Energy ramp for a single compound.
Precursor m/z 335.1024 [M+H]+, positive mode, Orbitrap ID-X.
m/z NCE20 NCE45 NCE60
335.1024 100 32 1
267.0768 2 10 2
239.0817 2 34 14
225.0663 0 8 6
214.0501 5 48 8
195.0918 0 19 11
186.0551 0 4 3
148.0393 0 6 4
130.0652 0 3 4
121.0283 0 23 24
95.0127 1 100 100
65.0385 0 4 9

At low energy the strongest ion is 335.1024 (C19H15N2O4+), but at high energy 95.0127 (C5H3O2+) outgrows it.
Which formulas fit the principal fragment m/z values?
239.0817 C14H11N2O2+, 214.0501 C12H8NO3+, 195.0918 C13H11N2+, 121.0283 C7H5O2+, 95.0127 C5H3O2+
Neutral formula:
C19H14N2O4
Structure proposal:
CN1C(=O)c2cc(NC(=O)c3ccco3)ccc2Oc2ccccc21
